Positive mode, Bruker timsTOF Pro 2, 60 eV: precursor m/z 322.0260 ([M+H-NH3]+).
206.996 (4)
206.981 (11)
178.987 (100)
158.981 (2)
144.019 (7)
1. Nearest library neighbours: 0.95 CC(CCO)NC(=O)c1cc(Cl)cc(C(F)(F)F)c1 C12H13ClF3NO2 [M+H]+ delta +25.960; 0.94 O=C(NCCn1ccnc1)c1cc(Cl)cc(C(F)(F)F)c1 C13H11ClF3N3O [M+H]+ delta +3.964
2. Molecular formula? C13H11ClF4N2O2
3. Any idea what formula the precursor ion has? C13H9ClF4NO2+
4. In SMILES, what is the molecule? NC(=O)C1CC(F)CN1C(=O)c1ccc(Cl)c(C(F)(F)F)c1
